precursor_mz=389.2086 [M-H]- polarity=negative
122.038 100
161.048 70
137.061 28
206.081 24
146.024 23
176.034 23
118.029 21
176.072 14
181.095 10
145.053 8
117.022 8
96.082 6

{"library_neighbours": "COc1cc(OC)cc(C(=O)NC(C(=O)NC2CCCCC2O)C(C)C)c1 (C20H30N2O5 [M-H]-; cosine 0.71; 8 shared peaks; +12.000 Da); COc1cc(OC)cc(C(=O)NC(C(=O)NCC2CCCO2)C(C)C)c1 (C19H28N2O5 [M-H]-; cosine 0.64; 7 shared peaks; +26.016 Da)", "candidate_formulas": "C21H30N2O5 (+1.0 ppm), C23H32FO2P (+8.9 ppm), C17H34N4O2S2 (+9.1 ppm); 65 CHNOPSFCl formulas within 10 ppm", "formula": "C21H30N2O5", "smiles": "COc1cc(OC)cc(C(=O)NC(C(=O)NC2CC3OCCCC23)C(C)C)c1", "instrument": "Bruker timsTOF Pro 2", "collision_energy": "60 eV", "ccs": "199.1"}
